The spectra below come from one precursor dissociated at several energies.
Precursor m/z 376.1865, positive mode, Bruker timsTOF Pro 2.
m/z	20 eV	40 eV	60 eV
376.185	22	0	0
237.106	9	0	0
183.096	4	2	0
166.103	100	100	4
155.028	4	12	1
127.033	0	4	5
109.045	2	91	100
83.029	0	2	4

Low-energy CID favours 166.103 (C10H13FN+), whereas high-energy CID favours 109.045 (C7H6F+).
1. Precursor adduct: [M+H]+
2. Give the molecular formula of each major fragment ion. 166.103 C10H13FN+, 155.028 C6H7N2OS+, 109.045 C7H6F+
3. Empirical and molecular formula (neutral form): C20H26FN3OS
4. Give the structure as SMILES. CC(C(=O)N(c1nccs1)C1CCCCC1)N(C)Cc1cccc(F)c1
